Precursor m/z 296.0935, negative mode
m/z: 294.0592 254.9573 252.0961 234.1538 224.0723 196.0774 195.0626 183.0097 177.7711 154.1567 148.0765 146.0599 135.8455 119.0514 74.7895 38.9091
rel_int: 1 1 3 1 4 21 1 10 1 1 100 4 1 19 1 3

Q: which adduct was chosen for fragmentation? [M-H]-. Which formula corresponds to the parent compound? C17H15NO4. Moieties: carboxylic acid; amide; benzene ring. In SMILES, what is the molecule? Cc1ccc2c(c1)OCCN2C(=O)c1cccc(C(=O)O)c1. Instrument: Bruker timsTOF Pro 2. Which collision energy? 40 eV. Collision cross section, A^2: 267.2.
